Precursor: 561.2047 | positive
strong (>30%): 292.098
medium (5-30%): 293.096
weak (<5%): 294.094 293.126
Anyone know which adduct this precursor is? [2M+Na]+. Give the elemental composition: C13H19NO3S. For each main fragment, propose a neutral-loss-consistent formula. 292.098 C13H19NNaO3S+. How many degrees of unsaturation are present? 5. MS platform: Bruker timsTOF Pro 2. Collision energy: 20 eV. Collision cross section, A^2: 224.9.
